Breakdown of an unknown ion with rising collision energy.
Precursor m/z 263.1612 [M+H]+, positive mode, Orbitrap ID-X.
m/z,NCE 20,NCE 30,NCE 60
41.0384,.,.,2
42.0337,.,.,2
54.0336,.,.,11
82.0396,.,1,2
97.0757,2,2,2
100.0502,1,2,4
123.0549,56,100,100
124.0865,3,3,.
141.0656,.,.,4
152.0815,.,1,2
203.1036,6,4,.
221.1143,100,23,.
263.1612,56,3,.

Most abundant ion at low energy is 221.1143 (C9H13N6O+); at high energy it is 123.0549 (C6H7N2O+).
1. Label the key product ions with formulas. 221.1143 C9H13N6O+, 123.0549 C6H7N2O+
2. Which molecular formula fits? C12H18N6O
3. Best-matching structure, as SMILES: Cc1cc(C(=O)NCc2nncn2C(C)C)n(C)n1
